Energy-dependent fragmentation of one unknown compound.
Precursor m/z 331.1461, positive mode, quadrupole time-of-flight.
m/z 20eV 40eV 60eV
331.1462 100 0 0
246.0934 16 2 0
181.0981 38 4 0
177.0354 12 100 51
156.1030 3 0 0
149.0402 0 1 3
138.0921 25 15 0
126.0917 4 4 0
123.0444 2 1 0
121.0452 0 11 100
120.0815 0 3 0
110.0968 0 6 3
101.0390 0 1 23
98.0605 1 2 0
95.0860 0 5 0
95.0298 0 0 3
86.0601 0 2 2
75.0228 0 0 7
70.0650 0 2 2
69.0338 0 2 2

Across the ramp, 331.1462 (C18H20FN2O3+) is the base peak at the low end and 121.0452 (C8H6F+) at the high end.
1. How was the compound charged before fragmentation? [M+H]+
2. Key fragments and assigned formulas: 246.0934 C14H13FNO2+; 177.0354 C10H6FO2+; 121.0452 C8H6F+; 101.0390 C8H5+
3. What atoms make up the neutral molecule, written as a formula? C18H19FN2O3
4. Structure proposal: Cc1ccc(F)c2oc(C(=O)N3CCC(N4CCCC4=O)C3)cc12
5. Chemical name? 1'-(7-fluoro-4-methyl-1-benzofuran-2-carbonyl)-[1,3'-bipyrrolidin]-2-one
